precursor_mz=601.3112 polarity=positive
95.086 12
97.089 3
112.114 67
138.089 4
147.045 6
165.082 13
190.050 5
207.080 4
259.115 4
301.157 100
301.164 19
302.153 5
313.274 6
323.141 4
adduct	[2M+H]+
formula	C14H24N2O3S
smiles	C1CC1C1(CNC(=O)NCC2CCS(=O)(=O)CC2)CC1
name	3-({[1,1'-bi(cyclopropane)]-1-yl}methyl)-1-[(1,1-dioxo-1lambda6-thian-4-yl)methyl]urea
instrument	Bruker timsTOF Pro 2
collision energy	20/40/60 eV combined
ccs	245.5
